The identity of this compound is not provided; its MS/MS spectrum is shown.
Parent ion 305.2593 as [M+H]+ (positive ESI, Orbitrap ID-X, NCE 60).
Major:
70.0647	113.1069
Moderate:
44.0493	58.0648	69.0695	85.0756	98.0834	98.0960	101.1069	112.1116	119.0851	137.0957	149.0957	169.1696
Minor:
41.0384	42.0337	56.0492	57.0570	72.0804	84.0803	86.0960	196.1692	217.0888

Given [M+H]+, one obtains M = 305.2593 - 1.0073 = 304.2520 Da.
The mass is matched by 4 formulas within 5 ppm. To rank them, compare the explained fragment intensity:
C19H32N2O +1.8 ppm, 99%
C16H33FN2O2 -1.9 ppm, 92%
C17H37O2P -3.6 ppm, 5%
C18H37ClO -4.2 ppm, 0%
Fragment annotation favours C19H32N2O, with a +1.8 ppm error and RDBE of 5.
Proposed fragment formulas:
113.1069 C6H13N2+, loss of C13H20O
112.1116 C7H14N+, loss of C12H19NO
70.0647 C4H8N+, loss of C15H25NO
69.0695 C5H9+, loss of C14H24N2O
58.0648 C3H8N+, loss of C16H25NO
For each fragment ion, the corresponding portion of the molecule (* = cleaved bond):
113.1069 *CN1CCN(C)CC1
69.0695 *CCCCC*
Conclusion: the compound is Cc1c(C)ccc(C)c1OCCCCCN1CCN(C)CC1, formula C19H32N2O.
